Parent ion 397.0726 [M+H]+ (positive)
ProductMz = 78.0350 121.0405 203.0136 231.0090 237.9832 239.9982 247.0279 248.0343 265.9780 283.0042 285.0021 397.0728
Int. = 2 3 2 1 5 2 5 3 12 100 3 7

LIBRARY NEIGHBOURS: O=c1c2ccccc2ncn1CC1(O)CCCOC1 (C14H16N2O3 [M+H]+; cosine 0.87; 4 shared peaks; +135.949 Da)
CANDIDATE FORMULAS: C18H18Cl2N2O4 (+2.4 ppm), C19H10F2N4O4 (-4.3 ppm), C16H15F2N4O2PS (+8.0 ppm), C13H20ClF3O6S (+8.1 ppm); 224 CHNOPSFCl formulas within 10 ppm
FORMULA: C18H18Cl2N2O4
RDBE: 10
SMILES: CC(C)(CCC(=O)O)NC(=O)c1ccc(Oc2cccc(Cl)c2Cl)nc1
INSTRUMENT: Bruker timsTOF Pro 2
COLLISION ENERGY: 40 eV
CCS: 194.5
